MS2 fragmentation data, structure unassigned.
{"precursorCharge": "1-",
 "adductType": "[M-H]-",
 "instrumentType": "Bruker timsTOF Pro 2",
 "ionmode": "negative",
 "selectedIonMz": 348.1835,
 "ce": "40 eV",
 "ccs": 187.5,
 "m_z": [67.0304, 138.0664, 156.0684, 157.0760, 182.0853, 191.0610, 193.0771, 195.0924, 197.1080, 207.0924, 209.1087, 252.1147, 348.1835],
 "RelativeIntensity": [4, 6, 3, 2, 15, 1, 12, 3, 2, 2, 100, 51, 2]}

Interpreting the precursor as [M-H]- gives M = 348.1835 + 1.0073, i.e. 349.1908 Da.
At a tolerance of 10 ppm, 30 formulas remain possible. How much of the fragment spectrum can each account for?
C12H25ClFN9 +0.7 ppm, 91%
C20H23N5O +1.5 ppm, 100%
C17H24FN5O2 -1.8 ppm, 67%
C12H27N7O3S +3.3 ppm, 100%
C13H28N5O4P +8.3 ppm, 90%
Parsimony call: C20H23N5O (+1.5 ppm, RDBE 12) beats C12H27N7O3S, which covers the fragments equally but needs more heteroatom kinds.
Main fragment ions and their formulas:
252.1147 C15H14N3O-, loss of C5H8N2
209.1087 C14H13N2-, loss of C6H9N3O
195.0924 C13H11N2-, loss of C7H11N3O
193.0771 C13H9N2-, loss of C7H13N3O
182.0853 C12H10N2-, loss of C8H12N3O
138.0664 C6H8N3O-, loss of C14H14N2
67.0304 C3H3N2-, loss of C17H19N3O
Candidate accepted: CCn1nccc1C(=O)N1CCCCC1c1nc(-c2ccccc2)c[nH]1, C20H23N5O.
Note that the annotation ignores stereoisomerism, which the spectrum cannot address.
